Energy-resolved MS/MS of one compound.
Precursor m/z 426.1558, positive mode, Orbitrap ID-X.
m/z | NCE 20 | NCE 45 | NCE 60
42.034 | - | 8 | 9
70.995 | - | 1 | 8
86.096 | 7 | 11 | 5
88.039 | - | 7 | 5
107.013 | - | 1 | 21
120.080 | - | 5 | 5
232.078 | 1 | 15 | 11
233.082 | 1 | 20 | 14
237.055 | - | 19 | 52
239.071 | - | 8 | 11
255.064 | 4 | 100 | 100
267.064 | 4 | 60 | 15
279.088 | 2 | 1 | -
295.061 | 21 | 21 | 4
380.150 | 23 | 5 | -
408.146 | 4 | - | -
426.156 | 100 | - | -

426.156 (C23H24NO7+) is most intense at low collision energy but is overtaken by 255.064 (C15H11O4+) at high collision energy.
The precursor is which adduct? [M+H]+. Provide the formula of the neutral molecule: C23H23NO7. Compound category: Phenylpropanoids and polyketides > Flavonoids > Flavones. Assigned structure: CC(C)CC(NC(=O)COc1cc(O)c2c(=O)cc(-c3ccccc3)oc2c1)C(=O)O.
